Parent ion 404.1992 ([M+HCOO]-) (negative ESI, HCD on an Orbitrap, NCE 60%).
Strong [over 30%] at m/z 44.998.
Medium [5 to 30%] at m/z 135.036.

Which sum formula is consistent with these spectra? C20H26FN3O2. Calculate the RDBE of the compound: 9. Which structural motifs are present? amide, methoxy, aniline nitrogen, nitrile, benzene ring, piperidine, aryl fluoride. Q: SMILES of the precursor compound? N#Cc1ccc(N2CCC(C(=O)NCC3CCCC3OC)CC2)c(F)c1.
